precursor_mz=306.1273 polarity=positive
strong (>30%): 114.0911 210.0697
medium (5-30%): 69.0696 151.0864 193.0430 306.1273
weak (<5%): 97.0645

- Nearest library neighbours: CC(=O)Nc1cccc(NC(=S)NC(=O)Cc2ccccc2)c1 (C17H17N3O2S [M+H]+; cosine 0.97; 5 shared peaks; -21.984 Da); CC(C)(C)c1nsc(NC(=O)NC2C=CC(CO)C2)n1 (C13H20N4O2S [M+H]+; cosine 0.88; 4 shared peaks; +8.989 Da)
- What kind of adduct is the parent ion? [M+H]+
- State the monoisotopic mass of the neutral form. 305.1198
- Which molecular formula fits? C15H19N3O2S
- Precursor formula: C15H20N3O2S+
- Assign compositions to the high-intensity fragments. 210.0697 C9H12N3OS+, 151.0864 C8H11N2O+, 114.0911 C6H12NO+
- Propose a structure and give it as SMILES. CC(=O)Nc1ccc(NC(=S)NC(=O)C2CCCC2)cc1
- MS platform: Orbitrap ID-X
- Which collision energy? 20% (normalized)
